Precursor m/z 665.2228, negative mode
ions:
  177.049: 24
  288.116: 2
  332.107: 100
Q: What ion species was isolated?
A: [2M-H]-
Q: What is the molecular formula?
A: C16H19N3O3S
Q: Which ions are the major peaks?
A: 332.107 C16H18N3O3S-, 177.049 C9H9N2S-
Q: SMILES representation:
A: Cc1nc(C)c2c(C)c(C(=O)N3CCC(C(=O)O)CC3)sc2n1
Q: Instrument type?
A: Bruker timsTOF Pro 2
Q: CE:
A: stepped 20/40/60 eV
Q: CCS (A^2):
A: 252.7
